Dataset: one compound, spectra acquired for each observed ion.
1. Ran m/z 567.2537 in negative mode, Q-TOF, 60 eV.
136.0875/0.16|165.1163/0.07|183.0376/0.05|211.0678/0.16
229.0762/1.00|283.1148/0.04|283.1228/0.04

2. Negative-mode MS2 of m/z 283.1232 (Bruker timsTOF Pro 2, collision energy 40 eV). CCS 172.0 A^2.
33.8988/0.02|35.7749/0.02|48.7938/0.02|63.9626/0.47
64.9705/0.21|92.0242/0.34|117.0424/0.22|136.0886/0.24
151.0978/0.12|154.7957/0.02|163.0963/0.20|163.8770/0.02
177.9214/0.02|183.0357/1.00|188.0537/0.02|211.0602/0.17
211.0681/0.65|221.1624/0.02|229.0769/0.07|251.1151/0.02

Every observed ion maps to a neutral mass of 284.1305 from 567.2537 as [2M-H]-; 284.1305 from 283.1232 as [M-H]-.
Question: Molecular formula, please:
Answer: C12H20N4O2S
Question: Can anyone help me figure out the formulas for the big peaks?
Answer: from the [M-H]- precursor, 163.0963 C8H11N4-, 151.0978 C7H11N4-, 92.0242 C4H2N3-, 64.9705 HO2S-, 63.9626 O2S-
Question: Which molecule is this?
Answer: N-[(5-cyclobutyl-4-methyl-4H-1,2,4-triazol-3-yl)methyl]but-3-ene-1-sulfonamide
Question: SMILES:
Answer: C(NS(=O)(=O)CCC=C)c1nnc(C2CCC2)n1C
